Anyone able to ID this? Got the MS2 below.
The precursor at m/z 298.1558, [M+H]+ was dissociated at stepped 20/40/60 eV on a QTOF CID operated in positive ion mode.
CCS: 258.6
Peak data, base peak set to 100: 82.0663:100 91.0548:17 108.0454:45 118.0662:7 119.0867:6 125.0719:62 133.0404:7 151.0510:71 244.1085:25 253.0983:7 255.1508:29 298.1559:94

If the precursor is [M+H]+, then M = 298.1558 - 1.0073 = 297.1485 Da.
Candidates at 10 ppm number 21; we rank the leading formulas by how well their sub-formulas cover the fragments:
C17H19N3O2 +2.7 ppm, 100%
C10H16FN9O +7.9 ppm, 100%
C15H24NO3P -2.9 ppm, 98%
Rather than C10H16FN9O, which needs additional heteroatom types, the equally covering C17H19N3O2 is selected (+2.7 ppm, RDBE 10).
Candidate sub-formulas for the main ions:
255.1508 C16H19N2O+, loss of isocyanic acid (CHNO)
244.1085 C13H14N3O2+, loss of C4H6
151.0510 C7H7N2O2+, loss of C10H13N
125.0719 C6H9N2O+, loss of C11H11NO
108.0454 C6H6NO+, loss of C11H14N2O
91.0548 C7H7+, loss of C10H13N3O2; benzyl/tropylium
82.0663 C5H8N+, loss of C12H12N2O2
Fragments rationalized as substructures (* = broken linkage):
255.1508 *c1cc(C(=O)Nc2ccc(C3CCC3)cc2)n(C)c1
244.1085 *c1ccc(NC(=O)c2cc(C(N)=O)cn2C)cc1
151.0510 *C(=O)c1cc(C(N)=O)cn1C
125.0719 *c1cc(C(N)=O)cn1C
Note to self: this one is Cn1cc(C(N)=O)cc1C(=O)Nc1ccc(C2CCC2)cc1, C17H19N3O2.
Caveat: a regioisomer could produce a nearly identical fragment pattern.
